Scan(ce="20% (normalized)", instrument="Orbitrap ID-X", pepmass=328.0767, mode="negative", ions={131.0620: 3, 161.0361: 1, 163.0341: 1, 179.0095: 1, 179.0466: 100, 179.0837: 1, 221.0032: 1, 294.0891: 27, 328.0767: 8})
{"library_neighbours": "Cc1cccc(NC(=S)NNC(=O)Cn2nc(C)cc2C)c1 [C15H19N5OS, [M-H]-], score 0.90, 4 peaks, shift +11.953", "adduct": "[M-H]-", "formula": "C16H15N3O3S", "smiles": "Cc1cccc(NC(=S)NNC(=O)c2ccc3c(c2)OCO3)c1"}
